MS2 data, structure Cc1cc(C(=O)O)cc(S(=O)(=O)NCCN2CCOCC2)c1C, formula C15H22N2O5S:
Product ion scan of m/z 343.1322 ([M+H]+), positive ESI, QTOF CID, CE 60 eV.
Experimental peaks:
Mass = 100.0757 149.0600 121.0648 114.0916 77.0383 70.0650 103.0544 91.0540 84.0809 79.0540 93.0702 72.0808 131.0497 88.0757 98.0600 105.0701 86.0957
I = 100.0 66.3 56.4 41.1 39.1 29.2 27.8 20.9 11.4 10.4 10.2 5.1 3.7 3.7 3.6 3.5 3.4
label = [C5H10NO+] [C9H9O2+] [C8H9O+] [C6H12NO+] [C6H5+] [C4H8N+] [C8H7+] [C7H7+] [C5H10N+] [C6H7+] [C7H9+] [C4H10N+] [C9H7O+] [C4H10NO+] [C5H8NO+] [C8H9+] [C5H12N+]
